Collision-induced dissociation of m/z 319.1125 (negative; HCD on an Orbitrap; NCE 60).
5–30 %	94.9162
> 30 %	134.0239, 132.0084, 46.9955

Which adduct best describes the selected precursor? [M-H]-
Determine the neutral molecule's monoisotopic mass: 320.1195
From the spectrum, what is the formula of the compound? C16H20N2O3S
Substructures: urea, thioether, benzene ring, piperidine, pyrrolidine
Connectivity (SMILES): c12ccc(NC(=O)N3C4CCC3CC(SC)C4)cc1OCO2
